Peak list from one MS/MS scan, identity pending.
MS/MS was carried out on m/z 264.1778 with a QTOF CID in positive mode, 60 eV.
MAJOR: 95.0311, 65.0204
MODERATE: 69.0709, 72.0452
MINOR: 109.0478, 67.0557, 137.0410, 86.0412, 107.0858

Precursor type [M+H]+; M(neutral) = 264.1778 - 1.0073 = 263.1705 Da.
Mass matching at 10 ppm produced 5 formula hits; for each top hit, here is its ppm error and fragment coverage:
C8H21N7O3 -0.2 ppm, 65%
C13H23F2NO2 +3.2 ppm, 99%
C16H22FNO +7.5 ppm, 65%
No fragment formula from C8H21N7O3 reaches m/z 65.0204, yet C13H23F2NO2 explains it as C2H3F2+.
Formula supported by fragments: C13H23F2NO2, +3.2 ppm, RDBE 2.
Top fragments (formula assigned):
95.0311 C3H5F2O+, loss of C10H19NO
72.0452 C3H6NO+, loss of C10H18F2O
69.0709 C5H9+, loss of C8H15F2NO2
65.0204 C2H3F2+, loss of C11H21NO2
Best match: CC1CCC(NC(=O)CCOCC(F)F)CC1C [C13H23F2NO2]
